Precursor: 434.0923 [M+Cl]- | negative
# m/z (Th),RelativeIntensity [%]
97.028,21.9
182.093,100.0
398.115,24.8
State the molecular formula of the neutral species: C18H20F3N3O2S. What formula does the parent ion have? C18H20ClF3N3O2S-. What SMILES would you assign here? NC(C(=O)Nc1ncc(Cc2ccc(C(F)(F)F)cc2)s1)C1CCOCC1. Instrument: Orbitrap ID-X, MSn scans merged into one pseudo-MS2. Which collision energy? stepped or merged NCE 20/30/40/60.
